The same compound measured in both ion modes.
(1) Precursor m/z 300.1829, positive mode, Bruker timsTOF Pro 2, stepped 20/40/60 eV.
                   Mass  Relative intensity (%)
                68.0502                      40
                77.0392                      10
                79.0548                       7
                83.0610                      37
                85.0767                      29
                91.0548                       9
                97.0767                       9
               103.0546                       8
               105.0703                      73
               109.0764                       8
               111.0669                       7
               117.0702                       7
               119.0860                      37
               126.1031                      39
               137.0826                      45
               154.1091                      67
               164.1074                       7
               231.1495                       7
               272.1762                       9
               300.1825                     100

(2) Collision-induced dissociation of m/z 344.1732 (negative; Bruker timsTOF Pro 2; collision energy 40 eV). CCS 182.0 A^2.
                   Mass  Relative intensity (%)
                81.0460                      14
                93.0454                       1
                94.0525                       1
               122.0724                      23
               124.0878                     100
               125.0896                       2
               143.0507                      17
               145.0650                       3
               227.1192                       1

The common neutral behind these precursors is 299.1756 from 300.1829 as [M+H]+; 299.1750 from 344.1732 as [M+HCOO]-.
1. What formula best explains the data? C16H21N5O
2. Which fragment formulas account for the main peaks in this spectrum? from the [M+H]+ precursor, 154.1091 C6H12N5+, 137.0826 C6H9N4+, 105.0703 C8H9+, 83.0610 C4H7N2+, 68.0502 C4H6N+
3. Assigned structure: Cc1ccccc1CCC(=O)NC1CNCC1n1ccnn1
